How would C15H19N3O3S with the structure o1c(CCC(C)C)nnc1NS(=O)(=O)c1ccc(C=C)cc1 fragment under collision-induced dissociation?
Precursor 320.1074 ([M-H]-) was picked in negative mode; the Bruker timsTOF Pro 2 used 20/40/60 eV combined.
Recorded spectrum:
# big peaks [> 30 %]
167.017 [C8H7O2S-], 207.024, 320.108 [C15H18N3O3S-]
# mid-size peaks [5–30 %]
103.056 [C8H7-], 119.050, 143.061
# small peaks [≤ 5 %]
103.969
Collision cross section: 179.1
